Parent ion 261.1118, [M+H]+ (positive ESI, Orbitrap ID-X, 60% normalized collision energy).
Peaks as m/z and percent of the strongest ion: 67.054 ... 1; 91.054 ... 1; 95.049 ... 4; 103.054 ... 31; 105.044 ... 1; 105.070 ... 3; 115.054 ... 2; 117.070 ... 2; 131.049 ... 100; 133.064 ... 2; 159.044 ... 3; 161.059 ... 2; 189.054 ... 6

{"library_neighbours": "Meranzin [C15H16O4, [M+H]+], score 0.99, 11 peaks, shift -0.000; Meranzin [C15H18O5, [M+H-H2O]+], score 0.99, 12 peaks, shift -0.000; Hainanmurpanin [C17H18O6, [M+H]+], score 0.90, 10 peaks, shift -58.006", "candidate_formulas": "C15H16O4 (-1.3 ppm), C7H18ClFN4O3 (-2.4 ppm), C9H17N4O3P (+2.7 ppm), C8H16N6O2S (-3.9 ppm), C10H19F3O2S (-4.9 ppm); 11 CHNOPSFCl formulas within 5 ppm", "formula": "C15H16O4", "class": "Phenylpropanoids and polyketides / Coumarins and derivatives", "np_class": "Shikimates and Phenylpropanoids > Coumarins", "smiles": "COc1ccc2ccc(=O)oc2c1CC(=O)C(C)C", "name": "Isomeranzin", "reported_from": "Murraya paniculata, Triphasia trifolia, Murraya exotica, Citrus wilsonii and others"}
